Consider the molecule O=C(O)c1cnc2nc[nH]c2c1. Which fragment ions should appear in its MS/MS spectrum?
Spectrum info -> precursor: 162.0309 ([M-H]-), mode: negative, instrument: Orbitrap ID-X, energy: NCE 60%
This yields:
mz,intensity
118.0405,100
91.0297,12
50.0031,6
41.0141,5
64.0188,3
